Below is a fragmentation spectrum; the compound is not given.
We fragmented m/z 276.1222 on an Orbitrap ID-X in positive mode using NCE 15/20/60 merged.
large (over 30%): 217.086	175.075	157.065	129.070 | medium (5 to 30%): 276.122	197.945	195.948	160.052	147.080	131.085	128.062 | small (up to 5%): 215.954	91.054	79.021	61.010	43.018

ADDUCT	[M+NH4]+
FORMULA	C15H14O4
CLASS	Benzenoids / Naphthalenes
SMILES	CC(=O)Oc1cc(C)c(OC(C)=O)c2ccccc12
NAME	Acetomenaphthone
